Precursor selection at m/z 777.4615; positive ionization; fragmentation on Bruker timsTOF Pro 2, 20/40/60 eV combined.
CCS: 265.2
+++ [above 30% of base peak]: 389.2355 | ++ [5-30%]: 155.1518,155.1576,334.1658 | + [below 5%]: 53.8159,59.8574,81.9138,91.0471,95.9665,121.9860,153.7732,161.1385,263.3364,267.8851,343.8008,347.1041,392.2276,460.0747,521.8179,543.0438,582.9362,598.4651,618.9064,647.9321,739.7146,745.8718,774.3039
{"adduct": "[2M+H]+", "formula": "C24H28N4O", "smiles": "C(NC(=O)N(C)C1CC2CCC(C1)N2C)c1ccc(-c2ccccc2C#N)cc1"}
